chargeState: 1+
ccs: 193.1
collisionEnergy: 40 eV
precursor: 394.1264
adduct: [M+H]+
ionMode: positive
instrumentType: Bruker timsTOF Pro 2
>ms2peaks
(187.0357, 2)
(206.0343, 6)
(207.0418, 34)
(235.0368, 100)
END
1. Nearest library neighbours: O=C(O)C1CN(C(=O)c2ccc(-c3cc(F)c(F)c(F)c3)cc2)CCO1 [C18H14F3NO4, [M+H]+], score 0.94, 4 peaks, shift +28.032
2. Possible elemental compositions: C20H18F3NO4 (+0.8 ppm), C14H27Cl2F2N3OS (-7.3 ppm), C21H17ClFN5 (+8.8 ppm); 140 CHNOPSFCl formulas within 10 ppm
3. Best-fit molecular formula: C20H18F3NO4
4. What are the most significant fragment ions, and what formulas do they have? 235.0368 C13H6F3O+; 207.0418 C12H6F3+; 206.0343 C12H5F3+
5. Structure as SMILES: O=C(O)CN(C(=O)c1ccc(-c2cc(F)c(F)c(F)c2)cc1)C1CCOCC1
